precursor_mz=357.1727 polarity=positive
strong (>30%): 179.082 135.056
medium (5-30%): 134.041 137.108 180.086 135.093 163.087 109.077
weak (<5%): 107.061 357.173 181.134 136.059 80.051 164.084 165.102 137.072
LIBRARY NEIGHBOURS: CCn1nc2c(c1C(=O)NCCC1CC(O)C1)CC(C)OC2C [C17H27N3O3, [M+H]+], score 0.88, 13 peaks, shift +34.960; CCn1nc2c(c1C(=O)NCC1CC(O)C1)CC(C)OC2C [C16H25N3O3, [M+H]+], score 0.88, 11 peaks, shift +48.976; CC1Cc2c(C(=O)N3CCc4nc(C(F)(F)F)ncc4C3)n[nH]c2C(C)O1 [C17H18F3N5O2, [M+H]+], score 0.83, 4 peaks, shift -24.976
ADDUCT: [M+H]+
NEUTRAL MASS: 356.1649
FORMULA: C19H21FN4O2
SMILES: CCn1nc2c(c1C(=O)NCc1ccc(C#N)cc1F)CC(C)OC2C
INSTRUMENT: Bruker timsTOF Pro 2
COLLISION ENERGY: 40 eV
CCS: 192.8
